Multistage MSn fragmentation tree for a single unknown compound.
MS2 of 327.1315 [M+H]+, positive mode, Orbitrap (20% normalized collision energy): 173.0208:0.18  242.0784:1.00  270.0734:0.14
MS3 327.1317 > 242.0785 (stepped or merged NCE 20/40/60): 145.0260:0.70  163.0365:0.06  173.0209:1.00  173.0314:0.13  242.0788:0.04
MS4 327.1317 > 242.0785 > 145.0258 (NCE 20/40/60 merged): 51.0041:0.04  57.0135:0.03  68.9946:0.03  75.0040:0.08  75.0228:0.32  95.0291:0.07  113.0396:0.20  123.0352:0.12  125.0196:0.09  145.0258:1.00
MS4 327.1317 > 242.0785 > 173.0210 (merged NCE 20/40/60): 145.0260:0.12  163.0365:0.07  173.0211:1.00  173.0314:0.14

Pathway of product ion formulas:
C16H18F3N2O2+ -(C4H7NO)-> C12H11F3NO+ -(C5H7NO)-> C7H4F3+
C16H18F3N2O2+ -(C4H7NO)-> C12H11F3NO+ -(C4H7N)-> C8H4F3O+
1. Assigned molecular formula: C16H17F3N2O2
2. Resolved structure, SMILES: O=C(NC1CC1)C1CCCN1C(=O)c1cccc(C(F)(F)F)c1
